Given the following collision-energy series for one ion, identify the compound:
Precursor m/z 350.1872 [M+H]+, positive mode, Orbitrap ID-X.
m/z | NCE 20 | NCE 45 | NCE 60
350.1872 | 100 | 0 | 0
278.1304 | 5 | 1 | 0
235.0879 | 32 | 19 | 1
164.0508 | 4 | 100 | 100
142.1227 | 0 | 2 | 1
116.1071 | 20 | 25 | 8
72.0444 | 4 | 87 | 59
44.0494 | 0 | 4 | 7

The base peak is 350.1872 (C18H25FN3O3+) when the collision energy is low and 164.0508 (C9H7FNO+) when it is high.
1. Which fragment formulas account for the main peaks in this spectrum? 235.0879 C12H12FN2O2+, 164.0508 C9H7FNO+, 116.1071 C6H14NO+, 72.0444 C3H6NO+
2. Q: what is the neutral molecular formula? C18H24FN3O3
3. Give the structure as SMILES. CC1(C)CN(CCNC(=O)C2CC(=O)Nc3cc(F)ccc32)CCO1
